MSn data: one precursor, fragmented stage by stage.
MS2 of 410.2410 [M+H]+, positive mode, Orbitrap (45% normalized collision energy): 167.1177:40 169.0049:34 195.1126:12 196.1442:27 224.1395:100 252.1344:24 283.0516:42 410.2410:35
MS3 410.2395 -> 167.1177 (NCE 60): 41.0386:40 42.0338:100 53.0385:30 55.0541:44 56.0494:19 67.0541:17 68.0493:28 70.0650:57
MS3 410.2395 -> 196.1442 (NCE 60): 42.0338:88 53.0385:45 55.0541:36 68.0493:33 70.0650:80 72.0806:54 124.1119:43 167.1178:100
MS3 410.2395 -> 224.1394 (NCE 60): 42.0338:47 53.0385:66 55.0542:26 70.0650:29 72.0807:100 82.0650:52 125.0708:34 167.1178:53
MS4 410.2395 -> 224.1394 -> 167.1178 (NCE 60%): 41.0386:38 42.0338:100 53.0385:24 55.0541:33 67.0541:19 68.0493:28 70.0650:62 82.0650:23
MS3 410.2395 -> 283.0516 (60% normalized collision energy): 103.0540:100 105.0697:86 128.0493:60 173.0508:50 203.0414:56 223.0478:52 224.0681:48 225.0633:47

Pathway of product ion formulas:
C19H32N5O5+ -(C10H17N3O4)-> C9H15N2O+
C19H32N5O5+ -(C9H14N2O4)-> C10H18N3O+
C19H32N5O5+ -(C8H14N2O3)-> C11H18N3O2+ -(C2H3NO)-> C9H15N2O+
FORMULA	C19H31N5O5
SMILES	CCCN1CCC2(CC1)NC(=O)N(CC(=O)N1CCN(C(=O)OCC)CC1)C2=O
